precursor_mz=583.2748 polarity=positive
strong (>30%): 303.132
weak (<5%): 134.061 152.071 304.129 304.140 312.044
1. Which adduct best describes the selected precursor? [2M+Na]+
2. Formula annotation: C14H20N2O4
3. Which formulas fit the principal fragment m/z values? 303.132 C14H20N2NaO4+
4. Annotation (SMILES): Cc1noc(C)c1CCC(=O)N(CCC(=O)O)C1CC1
5. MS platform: Bruker timsTOF Pro 2
6. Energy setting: 40 eV
7. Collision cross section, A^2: 221.1
